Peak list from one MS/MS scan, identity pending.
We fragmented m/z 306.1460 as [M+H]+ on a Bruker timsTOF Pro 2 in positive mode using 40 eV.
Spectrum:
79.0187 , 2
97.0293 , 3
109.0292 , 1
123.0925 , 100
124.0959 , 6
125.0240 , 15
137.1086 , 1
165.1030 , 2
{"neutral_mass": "305.1376", "fragments": "125.0240 C6H5O3+, 123.0925 C7H11N2+, 97.0293 C5H5O2+", "formula": "C15H19N3O4", "rdbe": "8", "groups": "carboxylic acid; amide; furan; pyrazole", "name": "5-{[3-(1,3,5-trimethyl-1H-pyrazol-4-yl)propanamido]methyl}furan-2-carboxylic acid", "smiles": "Cc1nn(C)c(C)c1CCC(=O)NCc1ccc(C(=O)O)o1"}
